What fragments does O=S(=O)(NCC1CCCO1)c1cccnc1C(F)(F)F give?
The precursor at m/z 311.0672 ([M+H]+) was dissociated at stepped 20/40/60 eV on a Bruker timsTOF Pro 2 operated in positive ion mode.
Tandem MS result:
mass=83.050;height=3 (C5H7O+) / mass=85.066;height=21 (C5H9O+) / mass=96.025;height=8 / mass=98.061;height=5 (C5H8NO+) / mass=100.076;height=6 (C5H10NO+) / mass=101.020;height=4 / mass=103.030;height=9 / mass=123.036;height=3
mass=127.024;height=16 / mass=128.031;height=15 (C6H4F2N+) / mass=146.022;height=19 (C6H3F3N+) / mass=147.030;height=16 / mass=186.998;height=15 / mass=207.004;height=10 / mass=209.984;height=3 (C6H3F3NO2S+) / mass=219.004;height=16
mass=227.010;height=33 (C6H6F3N2O2S+) / mass=239.010;height=36 (C7H6F3N2O2S+) / mass=293.057;height=6 (C11H12F3N2O2S+) / mass=311.067;height=100 (C11H14F3N2O3S+)
